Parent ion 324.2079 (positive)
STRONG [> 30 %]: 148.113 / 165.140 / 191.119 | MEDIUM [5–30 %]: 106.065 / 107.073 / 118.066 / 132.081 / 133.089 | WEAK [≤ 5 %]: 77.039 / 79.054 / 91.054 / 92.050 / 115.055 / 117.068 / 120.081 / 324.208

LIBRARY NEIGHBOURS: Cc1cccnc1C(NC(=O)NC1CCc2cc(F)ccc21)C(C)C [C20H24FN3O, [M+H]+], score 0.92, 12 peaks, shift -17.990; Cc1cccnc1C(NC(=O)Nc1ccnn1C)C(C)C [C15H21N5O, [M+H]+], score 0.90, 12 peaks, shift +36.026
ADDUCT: [M+H]+
NEUTRAL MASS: 323.1998
FORMULA: C20H25N3O
FRAGMENTS: 191.119 C11H15N2O+; 165.140 C10H17N2+; 148.113 C10H14N+
SMILES: Cc1cccnc1C(NC(=O)NC1Cc2ccccc2C1)C(C)C
INSTRUMENT: Bruker timsTOF Pro 2
COLLISION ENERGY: 20/40/60 eV combined
CCS: 181.4
